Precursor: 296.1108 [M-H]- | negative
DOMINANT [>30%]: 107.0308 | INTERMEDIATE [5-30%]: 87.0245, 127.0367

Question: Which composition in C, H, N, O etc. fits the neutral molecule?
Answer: C15H17F2NO3
Question: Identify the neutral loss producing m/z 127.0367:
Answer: C8H11NO3
Question: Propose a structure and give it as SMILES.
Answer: O=C(O)CC1CCCCN1C(=O)c1ccc(C(F)F)cc1
Question: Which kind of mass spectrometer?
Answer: Bruker timsTOF Pro 2
Question: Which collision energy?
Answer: 60 eV
Question: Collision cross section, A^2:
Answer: 171.4
